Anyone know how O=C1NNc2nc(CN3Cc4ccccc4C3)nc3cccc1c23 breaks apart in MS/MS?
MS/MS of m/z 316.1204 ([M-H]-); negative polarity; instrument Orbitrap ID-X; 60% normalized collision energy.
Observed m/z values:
{102.0345, 26} [C7H4N-]
{141.0328, 15} [C8H3N3-]
{161.0718, 19}
{185.0466, 37} [C9H5N4O-]
{198.0542, 57} [C10H6N4O-]
{199.0618, 100} [C10H7N4O-]
